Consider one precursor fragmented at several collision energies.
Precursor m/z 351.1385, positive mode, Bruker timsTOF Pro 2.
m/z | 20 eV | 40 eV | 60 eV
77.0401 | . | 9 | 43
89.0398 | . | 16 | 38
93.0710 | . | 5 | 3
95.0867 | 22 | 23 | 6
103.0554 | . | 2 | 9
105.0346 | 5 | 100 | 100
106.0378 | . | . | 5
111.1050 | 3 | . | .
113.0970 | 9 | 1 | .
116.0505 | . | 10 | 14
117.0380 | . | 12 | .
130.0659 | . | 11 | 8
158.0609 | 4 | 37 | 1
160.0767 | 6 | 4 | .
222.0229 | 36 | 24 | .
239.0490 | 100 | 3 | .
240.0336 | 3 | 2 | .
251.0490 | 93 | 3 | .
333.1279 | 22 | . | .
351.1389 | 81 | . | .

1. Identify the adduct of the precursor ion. [M+H]+
2. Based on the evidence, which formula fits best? C17H22N2O4S
3. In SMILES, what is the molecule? Cc1nc(S(=O)(=O)NCC2CCOC(C)C2)c(-c2ccccc2)o1
